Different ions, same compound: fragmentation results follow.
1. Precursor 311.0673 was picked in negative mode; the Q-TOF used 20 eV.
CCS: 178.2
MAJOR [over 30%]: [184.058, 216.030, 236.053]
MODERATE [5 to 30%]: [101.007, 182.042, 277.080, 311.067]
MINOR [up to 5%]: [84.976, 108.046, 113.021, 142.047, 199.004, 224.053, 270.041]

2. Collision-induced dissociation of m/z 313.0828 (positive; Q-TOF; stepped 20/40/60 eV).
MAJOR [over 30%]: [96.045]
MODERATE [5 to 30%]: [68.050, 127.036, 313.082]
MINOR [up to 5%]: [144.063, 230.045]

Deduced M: 312.0746 from 311.0673 as [M-H]-; 312.0755 from 313.0828 as [M+H]+.
1. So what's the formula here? C14H14F2N2O2S
2. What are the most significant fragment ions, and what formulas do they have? from the [M+H]+ precursor, 127.036 C7H5F2+, 96.045 C5H6NO+, 68.050 C4H6N+
3. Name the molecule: N-[(3,5-difluorophenyl)methyl]-2-{[(3-methyl-1,2-oxazol-4-yl)methyl]sulfanyl}acetamide
4. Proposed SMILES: C(SCC(=O)NCc1cc(F)cc(F)c1)c1conc1C
